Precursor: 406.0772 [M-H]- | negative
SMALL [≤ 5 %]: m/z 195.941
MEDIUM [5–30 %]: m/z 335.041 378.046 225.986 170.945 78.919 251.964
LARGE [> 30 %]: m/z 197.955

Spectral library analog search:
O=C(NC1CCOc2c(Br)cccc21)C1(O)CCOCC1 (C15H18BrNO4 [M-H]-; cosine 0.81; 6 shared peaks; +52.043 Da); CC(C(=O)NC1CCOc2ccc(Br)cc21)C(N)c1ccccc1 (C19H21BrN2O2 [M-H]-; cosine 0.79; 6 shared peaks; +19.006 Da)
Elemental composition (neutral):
C18H22BrN3O3
Assign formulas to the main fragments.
378.046 C16H17BrN3O3-, 225.986 C9H9BrNO-, 197.955 C7H5BrNO-
Neutral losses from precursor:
C2H4 (ethylene) to 378.046
Any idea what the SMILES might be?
CC(C)(C)c1noc(CCC(=O)NC2CCOc3c(Br)cccc32)n1
Instrument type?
Bruker timsTOF Pro 2
Collision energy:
40 eV
CCS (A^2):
196.8
